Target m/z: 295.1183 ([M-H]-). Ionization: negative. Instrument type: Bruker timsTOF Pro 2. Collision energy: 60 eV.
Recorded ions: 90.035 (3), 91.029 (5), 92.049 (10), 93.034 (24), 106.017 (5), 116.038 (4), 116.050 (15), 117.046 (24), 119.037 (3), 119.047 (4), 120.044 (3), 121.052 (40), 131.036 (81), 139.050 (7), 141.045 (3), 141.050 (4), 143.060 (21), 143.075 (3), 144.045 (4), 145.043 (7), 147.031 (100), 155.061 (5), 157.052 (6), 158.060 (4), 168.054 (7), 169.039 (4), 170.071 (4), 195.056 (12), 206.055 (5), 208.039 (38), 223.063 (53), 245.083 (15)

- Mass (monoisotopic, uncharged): 296.1273
- formula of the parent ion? C16H15N4O2-
- MS2 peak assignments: 245.083 C15H9N4-, 223.063 C12H7N4O-, 147.031 C6H3N4O-, 131.036 C6H3N4-, 121.052 C5H5N4-
- Seeing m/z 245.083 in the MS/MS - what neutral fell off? CH6O2
- what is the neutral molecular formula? C16H16N4O2
- Please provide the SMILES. Cc1c(C#N)nn(-c2ccccc2)c1NC(=O)C1CCCO1
